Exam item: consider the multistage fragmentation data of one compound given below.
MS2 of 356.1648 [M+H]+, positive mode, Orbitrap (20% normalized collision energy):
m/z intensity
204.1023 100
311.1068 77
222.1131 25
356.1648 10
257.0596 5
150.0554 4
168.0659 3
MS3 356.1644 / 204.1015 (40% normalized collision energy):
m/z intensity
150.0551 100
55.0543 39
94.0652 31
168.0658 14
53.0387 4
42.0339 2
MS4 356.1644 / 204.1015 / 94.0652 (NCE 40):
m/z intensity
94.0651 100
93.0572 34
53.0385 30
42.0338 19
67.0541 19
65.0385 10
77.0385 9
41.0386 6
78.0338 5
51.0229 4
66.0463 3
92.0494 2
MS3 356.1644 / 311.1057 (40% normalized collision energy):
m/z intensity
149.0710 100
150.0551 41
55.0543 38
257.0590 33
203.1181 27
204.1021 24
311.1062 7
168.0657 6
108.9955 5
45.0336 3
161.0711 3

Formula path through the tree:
C16H26N3O4S+, minus C4H12N2O2S gives C12H14NO2+, minus C6H6O2 gives C6H8N+
C16H26N3O4S+, minus C2H7N gives C14H19N2O4S+
1. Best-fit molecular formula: C16H25N3O4S
2. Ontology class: Organoheterocyclic compounds > Pyridines and derivatives > Pyridinecarboxylic acids and derivatives
3. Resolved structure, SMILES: Cc1cc(C)n(CC2CC2)c(=O)c1C(=O)NCCS(=O)(=O)N(C)C
4. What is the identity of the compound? 1-(cyclopropylmethyl)-N-[2-(dimethylsulfamoyl)ethyl]-4,6-dimethyl-2-oxo-1,2-dihydropyridine-3-carboxamide
